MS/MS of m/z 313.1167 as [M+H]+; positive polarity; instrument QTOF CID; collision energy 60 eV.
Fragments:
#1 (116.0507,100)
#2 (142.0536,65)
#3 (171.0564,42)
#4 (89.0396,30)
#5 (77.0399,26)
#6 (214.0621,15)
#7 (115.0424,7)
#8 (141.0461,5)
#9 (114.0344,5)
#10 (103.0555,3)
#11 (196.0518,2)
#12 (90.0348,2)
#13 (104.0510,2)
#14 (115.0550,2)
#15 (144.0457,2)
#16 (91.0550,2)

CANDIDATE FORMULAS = C10H18F6N2S (-0.2 ppm), C12H16F4N2O3 (-0.9 ppm), C10H21N2O7P (+2.5 ppm), C13H12N8O2 (+3.5 ppm), C15H21ClN2OS (+10.0 ppm); 51 CHNOPSFCl formulas within 10 ppm
FORMULA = C13H12N8O2
PRECURSOR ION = C13H13N8O2+
FRAGMENTS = 214.0621 C11H8N3O2+; 171.0564 C10H7N2O+; 142.0536 C9H6N2+; 141.0461 C9H5N2+; 77.0399 C6H5+
RDBE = 12
SMILES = NC(=O)c1cc(C(=O)NCc2nnn[nH]2)nn1-c1ccccc1
NAME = 1-phenyl-N3-[(1H-1,2,3,4-tetrazol-5-yl)methyl]-1H-pyrazole-3,5-dicarboxamide
